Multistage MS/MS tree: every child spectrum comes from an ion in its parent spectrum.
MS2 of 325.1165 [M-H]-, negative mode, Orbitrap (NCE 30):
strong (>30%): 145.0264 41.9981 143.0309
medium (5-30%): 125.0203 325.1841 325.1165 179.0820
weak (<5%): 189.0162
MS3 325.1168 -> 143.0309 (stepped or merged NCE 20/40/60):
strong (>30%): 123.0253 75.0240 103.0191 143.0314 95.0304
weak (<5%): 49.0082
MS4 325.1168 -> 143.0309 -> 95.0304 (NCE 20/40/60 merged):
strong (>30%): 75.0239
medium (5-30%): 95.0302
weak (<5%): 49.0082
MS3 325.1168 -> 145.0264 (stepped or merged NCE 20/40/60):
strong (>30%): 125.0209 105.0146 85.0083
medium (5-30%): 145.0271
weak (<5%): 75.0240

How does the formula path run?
C16H16F3N2O2- -(C9H12N2O2)-> C7H4F3-
{"formula": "C16H17F3N2O2", "smiles": "c1(C(F)F)cccc(C(=O)NC2CCC(=O)NC23CCC3)c1F"}
